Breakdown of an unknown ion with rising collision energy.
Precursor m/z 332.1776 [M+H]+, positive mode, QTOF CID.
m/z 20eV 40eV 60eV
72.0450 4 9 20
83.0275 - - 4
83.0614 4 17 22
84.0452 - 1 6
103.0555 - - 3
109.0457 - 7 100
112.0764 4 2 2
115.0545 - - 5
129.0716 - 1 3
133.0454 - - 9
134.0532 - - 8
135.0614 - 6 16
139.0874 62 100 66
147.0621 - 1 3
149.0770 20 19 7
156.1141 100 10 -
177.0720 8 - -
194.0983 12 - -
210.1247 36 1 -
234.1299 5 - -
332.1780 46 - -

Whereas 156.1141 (C7H14N3O+) is the most intense fragment under gentle conditions, 109.0457 (C7H6F+) prevails under harsh ones.
FRAGMENTS: 210.1247 C10H16N3O2+, 194.0983 C11H13FNO+, 156.1141 C7H14N3O+, 149.0770 C10H10F+, 135.0614 C9H8F+, 109.0457 C7H6F+, 83.0614 C4H7N2+, 72.0450 C3H6NO+
FORMULA: C18H22FN3O2
SMILES: CCc1nc(C(C)(C)NC(=O)C2CCC2c2ccc(F)cc2)no1
NAME: N-[2-(5-ethyl-1,2,4-oxadiazol-3-yl)propan-2-yl]-2-(4-fluorophenyl)cyclobutane-1-carboxamide
